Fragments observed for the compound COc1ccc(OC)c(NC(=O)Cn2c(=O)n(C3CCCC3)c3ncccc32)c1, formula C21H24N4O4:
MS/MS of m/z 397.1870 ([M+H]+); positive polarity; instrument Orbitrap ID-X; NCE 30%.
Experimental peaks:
```
	148.050:29% C7H6N3O+
	176.045:100% C8H6N3O2+
	216.114:14% C12H14N3O+
	329.125:8% C16H17N4O4+
	397.189:15% C21H25N4O4+
```
